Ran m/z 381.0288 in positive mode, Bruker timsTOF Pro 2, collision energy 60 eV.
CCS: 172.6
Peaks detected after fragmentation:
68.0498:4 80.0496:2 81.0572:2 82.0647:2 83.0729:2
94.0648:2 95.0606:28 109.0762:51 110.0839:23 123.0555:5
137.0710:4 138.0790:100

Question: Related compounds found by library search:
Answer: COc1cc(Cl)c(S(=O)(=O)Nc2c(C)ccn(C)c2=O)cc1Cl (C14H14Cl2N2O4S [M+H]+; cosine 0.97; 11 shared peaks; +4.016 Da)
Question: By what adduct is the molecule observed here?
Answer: [M+H]+
Question: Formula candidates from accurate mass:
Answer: C23H6F2N2S (-1.2 ppm), C14H12ClF3N2O3S (+1.6 ppm), C8H15Cl2FN6O4S (-5.6 ppm), C14H18Cl2N2O2S2 (+7.5 ppm); 207 CHNOPSFCl formulas within 10 ppm
Question: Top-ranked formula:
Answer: C14H12ClF3N2O3S
Question: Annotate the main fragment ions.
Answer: 138.0790 C7H10N2O+, 137.0710 C7H9N2O+, 123.0555 C6H7N2O+, 110.0839 C6H10N2+, 109.0762 C6H9N2+, 95.0606 C5H7N2+
Question: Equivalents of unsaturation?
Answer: 8
Question: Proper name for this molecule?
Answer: 2-chloro-N-(1,4-dimethyl-2-oxo-1,2-dihydropyridin-3-yl)-5-(trifluoromethyl)benzene-1-sulfonamide
Question: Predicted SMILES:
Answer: Cc1ccn(C)c(=O)c1NS(=O)(=O)c1cc(C(F)(F)F)ccc1Cl
